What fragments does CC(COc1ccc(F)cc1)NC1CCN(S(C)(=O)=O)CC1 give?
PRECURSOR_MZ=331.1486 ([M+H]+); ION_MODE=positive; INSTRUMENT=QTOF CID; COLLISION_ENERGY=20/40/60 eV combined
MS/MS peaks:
331.1488:100
84.0808:60
162.0589:38
108.0117:13
125.0401:6
172.0910:5
83.0729:5
82.0653:4
153.0712:4
170.0978:4
219.1164:4
143.0641:3
